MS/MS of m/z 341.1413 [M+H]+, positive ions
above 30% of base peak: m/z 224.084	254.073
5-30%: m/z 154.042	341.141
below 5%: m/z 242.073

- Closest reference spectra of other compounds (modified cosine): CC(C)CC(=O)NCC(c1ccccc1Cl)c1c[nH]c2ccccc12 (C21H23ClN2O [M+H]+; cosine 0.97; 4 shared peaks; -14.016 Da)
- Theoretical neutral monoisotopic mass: 340.1342
- Formula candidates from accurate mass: C19H21N2O2P (-0.1 ppm), C15H26F2O2S2 (-0.6 ppm), C20H21ClN2O (-0.6 ppm), C12H23Cl2FN6 (-1.5 ppm); 29 CHNOPSFCl formulas within 5 ppm
- Elemental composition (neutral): C20H21ClN2O
- Assign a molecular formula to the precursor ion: C20H22ClN2O+
- Which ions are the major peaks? 254.073 C16H13ClN+, 224.084 C12H15ClNO+, 154.042 C8H9ClN+
- Compound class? Indoles and derivatives / Indoles
- Substructures: amide, benzene ring, indole, aryl chloride
- Predicted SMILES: CC(C)C(=O)NCC(c1ccccc1Cl)c1c[nH]c2ccccc12
- Instrument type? Orbitrap ID-X
- Which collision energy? 15% (normalized)
